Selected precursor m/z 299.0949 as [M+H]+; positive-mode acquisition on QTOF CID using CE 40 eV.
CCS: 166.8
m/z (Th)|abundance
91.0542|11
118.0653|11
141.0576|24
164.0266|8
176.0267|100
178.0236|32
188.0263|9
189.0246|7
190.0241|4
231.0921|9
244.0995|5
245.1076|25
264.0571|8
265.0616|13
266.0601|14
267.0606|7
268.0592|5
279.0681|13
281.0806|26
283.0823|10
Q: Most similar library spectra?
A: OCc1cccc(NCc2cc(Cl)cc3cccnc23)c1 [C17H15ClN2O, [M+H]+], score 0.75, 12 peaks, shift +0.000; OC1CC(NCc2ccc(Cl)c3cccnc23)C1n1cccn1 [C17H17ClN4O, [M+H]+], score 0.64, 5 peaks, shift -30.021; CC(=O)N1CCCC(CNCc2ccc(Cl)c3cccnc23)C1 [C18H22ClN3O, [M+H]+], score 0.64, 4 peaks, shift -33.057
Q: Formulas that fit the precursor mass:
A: C17H15ClN2O (+1.1 ppm), C14H16ClFN2O2 (-2.7 ppm), C8H19N4O4PS (+3.9 ppm), C15H19FOS2 (+5.0 ppm); 46 CHNOPSFCl formulas within 10 ppm
Q: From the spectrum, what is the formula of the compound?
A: C17H15ClN2O
Q: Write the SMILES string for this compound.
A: n1cccc2cc(Cl)cc(CNc3ccccc3CO)c12
Q: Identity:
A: (2-{[(6-chloroquinolin-8-yl)methyl]amino}phenyl)methanol
